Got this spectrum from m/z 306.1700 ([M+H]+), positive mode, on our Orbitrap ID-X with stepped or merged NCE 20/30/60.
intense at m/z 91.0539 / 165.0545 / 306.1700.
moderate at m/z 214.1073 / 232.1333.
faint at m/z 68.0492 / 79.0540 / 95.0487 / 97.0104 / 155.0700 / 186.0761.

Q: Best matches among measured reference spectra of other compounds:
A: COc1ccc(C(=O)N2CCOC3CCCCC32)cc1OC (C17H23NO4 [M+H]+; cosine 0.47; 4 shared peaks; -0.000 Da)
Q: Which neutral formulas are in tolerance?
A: C17H23NO4 (+0.1 ppm), C10H23N7O2S (-2.2 ppm), C14H24FNO5 (-3.7 ppm), C12H23F4NO3 (+4.3 ppm), C18H24FNS (+4.5 ppm); 10 CHNOPSFCl formulas within 5 ppm
Q: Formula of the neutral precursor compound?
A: C17H23NO4
Q: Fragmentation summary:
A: 232.1333 C14H18NO2+; 214.1073 C10H16NO4+; 165.0545 C9H9O3+; 155.0700 C8H11O3+; 91.0539 C7H7+; 79.0540 C6H7+; 68.0492 C4H6N+
Q: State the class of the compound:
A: Organic acids and derivatives > Carboxylic acids and derivatives
Q: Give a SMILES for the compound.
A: CCOC(=O)C1CCC(C(=O)OCC)N1Cc1ccccc1
